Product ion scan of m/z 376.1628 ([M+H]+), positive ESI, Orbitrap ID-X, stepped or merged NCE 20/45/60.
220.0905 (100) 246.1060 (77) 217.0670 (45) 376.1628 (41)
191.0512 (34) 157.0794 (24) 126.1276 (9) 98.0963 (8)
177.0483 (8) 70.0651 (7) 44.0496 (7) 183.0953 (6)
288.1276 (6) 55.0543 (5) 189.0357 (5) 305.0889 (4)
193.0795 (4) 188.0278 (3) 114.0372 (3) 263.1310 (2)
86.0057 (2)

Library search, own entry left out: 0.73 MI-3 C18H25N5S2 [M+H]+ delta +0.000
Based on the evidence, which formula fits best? C18H25N5S2
Can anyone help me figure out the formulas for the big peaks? 246.1060 C13H16N3S+; 220.0905 C11H14N3S+; 217.0670 C11H11N3S+; 191.0512 C9H9N3S+; 177.0483 C9H9N2S+; 157.0794 C7H13N2S+; 70.0651 C4H8N+; 44.0496 C2H6N+
Q: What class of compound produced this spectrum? Diazinanes / Piperazines
Candidate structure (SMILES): CCCc1cc2c(N3CCN(C4=NCC(C)(C)S4)CC3)ncnc2s1
Which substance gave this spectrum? MI 2
